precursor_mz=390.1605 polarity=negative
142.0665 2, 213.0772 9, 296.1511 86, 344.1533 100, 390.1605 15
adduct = [M+HCOO]-
formula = C17H23N5OS
precursor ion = C18H24N5O3S-
groups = urea; thioether; benzene ring
smiles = c1cc(-n2ccnn2)ccc1C(C)NC(=O)NCC1(SC)CCC1
instrument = Bruker timsTOF Pro 2
collision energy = 20 eV
ccs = 197.8
